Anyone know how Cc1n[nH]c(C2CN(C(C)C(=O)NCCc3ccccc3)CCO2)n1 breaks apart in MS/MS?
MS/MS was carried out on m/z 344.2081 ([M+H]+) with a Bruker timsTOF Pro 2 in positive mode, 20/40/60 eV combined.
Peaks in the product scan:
-----
70.065   4,
84.056   7,
94.065   6,
98.061   3,
105.070   5,
110.072   15,
112.076   22,
124.087   4,
126.067   2,
134.072   6,
151.098   6,
152.083   2,
195.125   100,
247.144   4,
344.208   68
-----
